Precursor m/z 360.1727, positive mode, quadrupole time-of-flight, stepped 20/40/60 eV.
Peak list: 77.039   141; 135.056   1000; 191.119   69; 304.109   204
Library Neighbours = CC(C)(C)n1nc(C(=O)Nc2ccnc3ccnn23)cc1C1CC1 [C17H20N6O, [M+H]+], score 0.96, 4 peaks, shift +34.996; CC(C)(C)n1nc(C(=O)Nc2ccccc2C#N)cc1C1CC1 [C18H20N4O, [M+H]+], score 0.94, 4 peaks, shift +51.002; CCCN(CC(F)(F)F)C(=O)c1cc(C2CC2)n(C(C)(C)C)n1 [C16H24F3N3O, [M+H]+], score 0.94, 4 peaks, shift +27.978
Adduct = [M+H]+
Formula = C19H22FN3O3
Precursor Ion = C19H23FN3O3+
Diagnostic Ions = 77.039 = phenyl
Smiles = COC(=O)c1ccc(F)c(NC(=O)c2cc(C3CC3)n(C(C)(C)C)n2)c1
